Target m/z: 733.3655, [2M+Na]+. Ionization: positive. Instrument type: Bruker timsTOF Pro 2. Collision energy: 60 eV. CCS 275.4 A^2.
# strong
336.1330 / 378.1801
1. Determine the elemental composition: C20H25N3O3
2. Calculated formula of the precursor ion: C40H50N6NaO6+
3. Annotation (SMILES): CCN(Cc1cccc(NC(=O)c2ccc(OC(C)C)nc2)c1)C(C)=O
